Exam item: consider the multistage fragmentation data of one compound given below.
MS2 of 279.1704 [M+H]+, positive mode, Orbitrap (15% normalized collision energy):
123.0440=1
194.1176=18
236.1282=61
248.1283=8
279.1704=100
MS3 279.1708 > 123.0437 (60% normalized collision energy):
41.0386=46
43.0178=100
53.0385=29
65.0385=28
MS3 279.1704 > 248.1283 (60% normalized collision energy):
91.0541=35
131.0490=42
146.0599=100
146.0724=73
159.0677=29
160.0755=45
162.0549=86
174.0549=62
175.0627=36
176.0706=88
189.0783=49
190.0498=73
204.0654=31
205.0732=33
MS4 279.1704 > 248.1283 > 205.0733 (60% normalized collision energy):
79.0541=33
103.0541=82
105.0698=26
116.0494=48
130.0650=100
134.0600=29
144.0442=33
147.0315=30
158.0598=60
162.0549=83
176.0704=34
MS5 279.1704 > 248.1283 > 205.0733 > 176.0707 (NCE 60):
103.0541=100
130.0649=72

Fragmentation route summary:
C15H23N2O3+ -(C8H16N2O)-> C7H7O2+
C15H23N2O3+ -(CH5N)-> C14H18NO3+ -(C3H7)-> C11H11NO3+ -(CHO)-> C10H10NO2+
Q: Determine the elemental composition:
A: C15H22N2O3
Q: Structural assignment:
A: CNCCC(=O)N1CCc2cc(OC)c(OC)cc2C1
